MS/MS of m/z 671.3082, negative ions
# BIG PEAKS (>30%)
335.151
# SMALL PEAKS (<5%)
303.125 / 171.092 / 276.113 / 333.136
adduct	[2M-H]-
formula	C19H20N4O2
fragments	335.151 C19H19N4O2-, 303.125 C18H15N4O-
groups	amide; methoxy; benzene ring; pyridine; piperidine; imidazole
smiles	COc1ccc(C(=O)N2CCCC(c3nc4ccccc4[nH]3)C2)cn1
instrument	Bruker timsTOF Pro 2
collision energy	60 eV
ccs	244.0
